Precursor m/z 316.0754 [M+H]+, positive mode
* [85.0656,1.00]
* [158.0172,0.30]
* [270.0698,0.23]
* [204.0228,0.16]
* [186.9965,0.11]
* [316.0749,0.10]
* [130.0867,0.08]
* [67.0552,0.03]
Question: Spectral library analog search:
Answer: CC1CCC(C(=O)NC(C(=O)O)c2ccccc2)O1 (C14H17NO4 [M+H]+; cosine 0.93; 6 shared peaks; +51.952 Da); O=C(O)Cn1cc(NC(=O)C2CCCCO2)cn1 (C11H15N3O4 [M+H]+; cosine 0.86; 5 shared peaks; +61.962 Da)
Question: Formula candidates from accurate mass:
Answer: C15H10F5NO (-0.4 ppm), C11H16ClF2NO5 (-1.2 ppm), C8H19ClN5O2PS (-1.4 ppm), C14H15ClFNO4 (+2.4 ppm), C12H17ClF3NOS (+3.1 ppm); 62 CHNOPSFCl formulas within 10 ppm
Question: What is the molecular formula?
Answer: C14H15ClFNO4
Question: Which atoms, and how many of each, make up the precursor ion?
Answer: C14H16ClFNO4+
Question: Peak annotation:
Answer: 270.0698 C13H14ClFNO2+, 158.0172 C7H6ClFN+, 85.0656 C5H9O+
Question: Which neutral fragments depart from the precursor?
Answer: CH2O2 (formic acid (or H2O + CO)) to 270.0698
Question: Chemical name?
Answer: 2-(4-chloro-3-fluorophenyl)-2-[(oxan-2-yl)formamido]acetic acid
Question: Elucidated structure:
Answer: O=C(NC(C(=O)O)c1ccc(Cl)c(F)c1)C1CCCCO1
Question: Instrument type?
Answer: Bruker timsTOF Pro 2
Question: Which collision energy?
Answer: 20 eV
Question: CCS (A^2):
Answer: 171.9
